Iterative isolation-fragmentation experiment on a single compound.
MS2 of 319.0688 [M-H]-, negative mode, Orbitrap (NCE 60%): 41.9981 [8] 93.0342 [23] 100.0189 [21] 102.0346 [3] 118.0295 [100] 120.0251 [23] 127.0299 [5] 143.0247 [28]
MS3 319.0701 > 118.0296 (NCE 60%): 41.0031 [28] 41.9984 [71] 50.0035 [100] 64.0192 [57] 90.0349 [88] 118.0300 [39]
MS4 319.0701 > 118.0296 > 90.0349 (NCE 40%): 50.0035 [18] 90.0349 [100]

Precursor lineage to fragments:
C16H10F3N2O2- -(C9H6F3NO)-> C7H4NO- -(CO)-> C6H4N-
{"formula": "C16H11F3N2O2", "smiles": "N#Cc1ccc(CNC(=O)c2ccccc2OC(F)F)c(F)c1"}
